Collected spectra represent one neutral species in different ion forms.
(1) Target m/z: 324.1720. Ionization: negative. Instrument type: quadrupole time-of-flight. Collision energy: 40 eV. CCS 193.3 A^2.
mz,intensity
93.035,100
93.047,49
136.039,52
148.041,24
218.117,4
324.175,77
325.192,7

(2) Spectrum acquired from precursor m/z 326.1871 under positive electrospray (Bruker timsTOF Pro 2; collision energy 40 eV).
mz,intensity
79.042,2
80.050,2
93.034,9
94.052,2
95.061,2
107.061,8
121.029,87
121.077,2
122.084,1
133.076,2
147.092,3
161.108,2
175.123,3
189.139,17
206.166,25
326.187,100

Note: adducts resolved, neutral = 325.1793 from 324.1720 as [M-H]-; 325.1798 from 326.1871 as [M+H]+.
Provide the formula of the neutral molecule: C19H23N3O2
Top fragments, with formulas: from the [M-H]- precursor, 218.117 C13H16NO2-, 148.041 C8H6NO2-, 136.039 C7H6NO2-, 93.047 C5H5N2-, 93.035 C6H5O-
Annotation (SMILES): O=C(NCCC1CCN(c2ccncc2)CC1)c1cccc(O)c1
